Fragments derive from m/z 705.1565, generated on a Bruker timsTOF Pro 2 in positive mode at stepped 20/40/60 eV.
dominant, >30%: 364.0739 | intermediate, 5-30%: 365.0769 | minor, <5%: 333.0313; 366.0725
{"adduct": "[2M+Na]+", "neutral_mass": "341.0834", "formula": "C17H15N3O3S"}
